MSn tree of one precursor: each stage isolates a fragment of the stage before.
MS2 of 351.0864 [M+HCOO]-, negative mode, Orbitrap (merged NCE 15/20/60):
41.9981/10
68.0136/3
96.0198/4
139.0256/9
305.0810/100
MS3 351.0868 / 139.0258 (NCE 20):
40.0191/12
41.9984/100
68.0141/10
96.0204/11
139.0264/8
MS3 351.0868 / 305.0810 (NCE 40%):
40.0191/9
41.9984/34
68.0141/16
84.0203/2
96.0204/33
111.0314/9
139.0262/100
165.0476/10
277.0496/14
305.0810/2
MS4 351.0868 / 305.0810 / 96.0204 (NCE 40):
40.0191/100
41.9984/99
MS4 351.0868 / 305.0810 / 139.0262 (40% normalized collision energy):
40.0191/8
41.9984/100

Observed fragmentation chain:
C15H16ClN4O4-, minus C11H13ClO2 gives C4H3N4O2-
C15H16ClN4O4-, minus CH2O2 gives C14H14ClN4O2-, minus C11H12ClNO gives C3H2N3O-
C15H16ClN4O4-, minus CH2O2 gives C14H14ClN4O2-, minus C10H11Cl gives C4H3N4O2-
{"formula": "C14H15ClN4O2", "smiles": "O=C(NCc1n[nH]c(=O)[nH]1)C1(c2cccc(Cl)c2)CCC1"}
